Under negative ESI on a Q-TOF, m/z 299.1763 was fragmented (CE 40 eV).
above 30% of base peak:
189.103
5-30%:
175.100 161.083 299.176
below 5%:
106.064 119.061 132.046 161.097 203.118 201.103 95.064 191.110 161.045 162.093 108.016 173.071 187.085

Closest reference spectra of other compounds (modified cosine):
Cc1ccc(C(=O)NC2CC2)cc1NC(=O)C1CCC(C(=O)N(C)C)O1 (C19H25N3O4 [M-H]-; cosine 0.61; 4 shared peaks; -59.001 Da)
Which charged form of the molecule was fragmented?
[M-H]-
Neutral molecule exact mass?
300.1838
Formula:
C18H24N2O2
Give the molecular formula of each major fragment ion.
189.103 C11H13N2O-, 175.100 C11H13NO-, 161.083 C10H11NO-, 132.046 C8H6NO-, 119.061 C7H7N2-, 106.064 C7H8N-
What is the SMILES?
o1c(CC)ccc1CNCc1cccc(NC(=O)C(C)C)c1
